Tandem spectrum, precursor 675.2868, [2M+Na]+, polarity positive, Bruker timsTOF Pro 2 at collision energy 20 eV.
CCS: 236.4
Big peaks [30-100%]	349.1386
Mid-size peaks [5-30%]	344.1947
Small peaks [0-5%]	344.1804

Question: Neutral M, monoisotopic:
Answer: 326.1491
Question: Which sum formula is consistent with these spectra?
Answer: C16H18N6O2
Question: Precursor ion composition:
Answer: C32H36N12NaO4+
